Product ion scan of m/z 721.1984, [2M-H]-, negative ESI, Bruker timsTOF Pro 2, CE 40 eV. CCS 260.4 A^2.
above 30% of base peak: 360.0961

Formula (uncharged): C18H14F3N3O2
